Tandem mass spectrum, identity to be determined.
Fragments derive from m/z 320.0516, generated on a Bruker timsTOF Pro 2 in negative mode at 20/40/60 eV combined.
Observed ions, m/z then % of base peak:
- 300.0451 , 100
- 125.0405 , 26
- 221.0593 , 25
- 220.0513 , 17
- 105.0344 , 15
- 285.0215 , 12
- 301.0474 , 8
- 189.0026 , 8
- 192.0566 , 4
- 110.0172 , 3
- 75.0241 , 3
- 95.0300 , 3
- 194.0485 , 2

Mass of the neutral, [M-H]- basis: 320.0516 + 1.0073 = 321.0589 Da
Formula: C14H12FN3O3S, +1.7 ppm, RDBE 10 (one of 74 candidates at 10 ppm).
Candidate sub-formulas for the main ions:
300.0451 C14H10N3O3S-, loss of hydrogen fluoride (FH)
285.0215 C13H7N3O3S-, loss of CH4F
189.0026 C7H6FO3S-, loss of C7H5N3
125.0405 C7H6FO-, loss of C7H5N3O2S
105.0344 C7H5O-, loss of C7H6FN3O2S
Cleaved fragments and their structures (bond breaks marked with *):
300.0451 *c1cc(OC)ccc1S(=O)(=O)Nc1cccc2[nH]cnc12
285.0215 *Oc1ccc(S(=O)(=O)Nc2cccc3[nH]cnc23)c(*)c1
189.0026 *S(=O)(=O)c1ccc(OC)cc1F
125.0405 *c1ccc(OC)cc1F
The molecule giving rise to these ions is COc1ccc(S(=O)(=O)Nc2cccc3[nH]cnc23)c(F)c1 (C14H12FN3O3S).
